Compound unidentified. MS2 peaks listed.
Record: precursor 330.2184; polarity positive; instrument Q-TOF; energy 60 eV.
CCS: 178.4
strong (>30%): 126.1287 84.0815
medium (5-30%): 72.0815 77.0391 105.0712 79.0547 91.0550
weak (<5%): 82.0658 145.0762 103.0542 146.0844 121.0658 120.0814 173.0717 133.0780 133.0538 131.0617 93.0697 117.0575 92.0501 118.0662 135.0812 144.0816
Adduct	[M+H]+
Formula	C19H27N3O2
Smiles	Cc1cc(C)cc(OCc2noc(CN(C(C)C)C3CCC3)n2)c1
